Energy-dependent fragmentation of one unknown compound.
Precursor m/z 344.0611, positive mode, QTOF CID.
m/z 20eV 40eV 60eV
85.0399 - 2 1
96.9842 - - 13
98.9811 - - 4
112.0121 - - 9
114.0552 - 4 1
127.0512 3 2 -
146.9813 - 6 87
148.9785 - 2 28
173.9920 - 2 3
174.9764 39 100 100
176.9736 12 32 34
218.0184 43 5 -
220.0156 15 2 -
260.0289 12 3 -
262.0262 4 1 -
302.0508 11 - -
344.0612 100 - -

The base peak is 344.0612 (C14H13ClF2N3O3+) when the collision energy is low and 174.9764 (C7H2ClF2O+) when it is high.
Q: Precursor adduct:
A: [M+H]+
Q: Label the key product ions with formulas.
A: 302.0508 C12H11ClF2N3O2+; 260.0289 C11H9ClF2NO2+; 218.0184 C9H7ClF2NO+; 174.9764 C7H2ClF2O+; 146.9813 C6H2ClF2+
Q: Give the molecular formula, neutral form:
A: C14H12ClF2N3O3
Q: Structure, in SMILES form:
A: Cc1nnc(C2CN(C(=O)c3cc(F)c(Cl)cc3F)CCO2)o1
